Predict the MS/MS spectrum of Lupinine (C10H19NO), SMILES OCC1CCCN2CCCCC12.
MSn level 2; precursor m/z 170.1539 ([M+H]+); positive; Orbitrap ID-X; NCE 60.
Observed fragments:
44.0493 [14%] (C2H6N+)
55.0540 [15%] (C4H7+)
56.0492 [8%] (C3H6N+)
67.0539 [15%] (C5H7+)
69.0695 [9%] (C5H9+)
70.0648 [14%] (C4H8N+)
79.0538 [10%] (C6H7+)
81.0695 [15%] (C6H9+)
82.0648 [12%] (C5H8N+)
84.0804 [22%] (C5H10N+)
93.0695 [6%] (C7H9+)
96.0803 [24%] (C6H10N+)
98.0960 [27%] (C6H12N+)
110.0961 [14%] (C7H12N+)
122.0961 [13%] (C8H12N+)
124.1117 [50%] (C8H14N+)
136.1118 [18%] (C9H14N+)
137.1196 [18%] (C9H15N+)
152.1430 [71%] (C10H18N+)
170.1537 [100%] (C10H20NO+)
